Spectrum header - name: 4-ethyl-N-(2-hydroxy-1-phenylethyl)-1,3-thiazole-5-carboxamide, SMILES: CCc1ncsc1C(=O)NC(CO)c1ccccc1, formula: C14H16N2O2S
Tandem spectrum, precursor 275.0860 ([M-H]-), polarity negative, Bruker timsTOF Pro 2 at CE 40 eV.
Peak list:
85.012(100) 112.023(22) 69.989(9) 104.049(2)
Ion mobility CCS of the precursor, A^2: 164.9
